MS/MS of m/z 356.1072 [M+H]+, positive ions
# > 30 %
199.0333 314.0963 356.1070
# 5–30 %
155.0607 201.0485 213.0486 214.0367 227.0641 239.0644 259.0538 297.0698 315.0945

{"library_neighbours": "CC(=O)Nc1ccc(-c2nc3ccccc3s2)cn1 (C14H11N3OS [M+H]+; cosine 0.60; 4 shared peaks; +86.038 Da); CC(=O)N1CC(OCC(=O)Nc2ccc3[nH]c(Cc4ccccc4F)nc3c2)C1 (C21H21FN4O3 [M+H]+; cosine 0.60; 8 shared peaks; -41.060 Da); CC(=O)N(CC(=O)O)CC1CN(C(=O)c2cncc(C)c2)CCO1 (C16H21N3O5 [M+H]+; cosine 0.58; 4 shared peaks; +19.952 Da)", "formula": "C18H17N3O3S", "precursor_ion": "C18H18N3O3S+", "fragments": "314.0963 C16H16N3O2S+, 297.0698 C16H13N2O2S+, 259.0538 C13H11N2O2S+, 239.0644 C14H11N2S+, 227.0641 C13H11N2S+, 213.0486 C12H9N2S+, 201.0485 C11H9N2S+, 199.0333 C11H7N2S+", "neutral_losses": "C2H2O (ketene) to 314.0963", "smiles": "CC(=O)N1CC(OCC(=O)Nc2sc(-c3ccccc3)cc2C#N)C1", "instrument": "Bruker timsTOF Pro 2", "collision_energy": "stepped 20/40/60 eV", "ccs": "254.8"}
